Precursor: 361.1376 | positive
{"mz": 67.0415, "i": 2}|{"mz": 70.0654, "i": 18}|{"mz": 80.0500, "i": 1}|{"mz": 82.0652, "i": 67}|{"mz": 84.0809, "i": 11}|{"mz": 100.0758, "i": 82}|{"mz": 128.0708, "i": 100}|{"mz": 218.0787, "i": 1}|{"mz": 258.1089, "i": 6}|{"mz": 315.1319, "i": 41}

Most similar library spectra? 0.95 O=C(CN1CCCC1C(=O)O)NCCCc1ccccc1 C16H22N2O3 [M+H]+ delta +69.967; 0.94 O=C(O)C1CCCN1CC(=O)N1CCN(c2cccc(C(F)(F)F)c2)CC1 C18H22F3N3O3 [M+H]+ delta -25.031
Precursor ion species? [M+H]+
Suggest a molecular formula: C16H19F3N2O4
Which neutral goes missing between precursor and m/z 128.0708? C10H10F3NO2
What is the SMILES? O=C(CN1CCCC1C(=O)O)NCCOc1ccc(C(F)(F)F)cc1
Instrument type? Bruker timsTOF Pro 2
Energy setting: 40 eV
CCS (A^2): 175.9
